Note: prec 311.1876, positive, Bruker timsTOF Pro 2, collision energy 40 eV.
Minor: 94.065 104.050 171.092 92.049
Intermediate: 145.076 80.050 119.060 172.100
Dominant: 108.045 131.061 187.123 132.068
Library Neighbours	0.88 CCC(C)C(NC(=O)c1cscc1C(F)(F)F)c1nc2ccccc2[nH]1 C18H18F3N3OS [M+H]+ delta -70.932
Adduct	[M+H]+
Neutral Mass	310.1794
Candidate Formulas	C18H22N4O (+3.1 ppm), C18H30S2 (+4.6 ppm), C13H28FN2O3P (-5.9 ppm), C11H19FN10 (+8.1 ppm); 22 CHNOPSFCl formulas within 10 ppm
Formula	C18H22N4O
Groups	amide, benzene ring, imidazole
Name	N-[1-(1H-1,3-benzodiazol-2-yl)-3-methylbutyl]-1-methyl-1H-pyrrole-2-carboxamide
Smiles	CC(C)CC(NC(=O)c1cccn1C)c1nc2ccccc2[nH]1
